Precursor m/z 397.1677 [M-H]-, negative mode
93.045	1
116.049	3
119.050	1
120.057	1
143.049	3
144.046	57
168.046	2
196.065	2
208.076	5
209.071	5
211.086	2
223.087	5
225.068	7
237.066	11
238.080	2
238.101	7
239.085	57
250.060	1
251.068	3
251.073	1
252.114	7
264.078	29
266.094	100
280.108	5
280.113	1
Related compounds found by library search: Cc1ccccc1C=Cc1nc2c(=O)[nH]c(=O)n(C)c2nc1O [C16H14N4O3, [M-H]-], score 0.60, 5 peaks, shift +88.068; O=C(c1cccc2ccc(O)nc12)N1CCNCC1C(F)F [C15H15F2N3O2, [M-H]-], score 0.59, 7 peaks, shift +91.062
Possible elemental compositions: C24H22N4O2 (+1.8 ppm), C11H24ClF5N8 (+4.3 ppm), C19H28FN2O4P (-5.3 ppm), C17H27FN6S2 (+6.8 ppm), C16H30O11 (-9.6 ppm); 105 CHNOPSFCl formulas within 10 ppm
Predicted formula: C24H22N4O2
Unsaturation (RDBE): 16
Putative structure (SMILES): CN1CCc2nc(C=Cc3cccc(OCc4cccc(C#N)c4)c3)[nH]c(=O)c2C1
MS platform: Bruker timsTOF Pro 2
CE: 60 eV
CCS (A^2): 216.8
